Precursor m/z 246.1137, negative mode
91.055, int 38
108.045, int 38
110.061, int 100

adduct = [M-H]-
formula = C14H17NO3
smiles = Cc1ccc(C(=O)N2CCCCC2C(=O)O)cc1
name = 1-(4-METHYLBENZOYL)PIPERIDINE-2-CARBOXYLIC ACID
instrument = Orbitrap ID-X
collision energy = NCE 60
